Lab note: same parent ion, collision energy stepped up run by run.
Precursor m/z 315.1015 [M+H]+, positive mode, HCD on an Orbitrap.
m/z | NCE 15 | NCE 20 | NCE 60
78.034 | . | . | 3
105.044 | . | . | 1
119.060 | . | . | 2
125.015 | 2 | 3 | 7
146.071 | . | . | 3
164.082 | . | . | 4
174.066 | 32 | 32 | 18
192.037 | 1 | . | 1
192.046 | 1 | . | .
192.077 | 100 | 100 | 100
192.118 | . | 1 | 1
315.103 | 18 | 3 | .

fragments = 174.066 C9H8N3O+
formula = C16H15ClN4O
smiles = Cc1cc(C)n2ncc(C(=O)NCc3ccc(Cl)cc3)c2n1
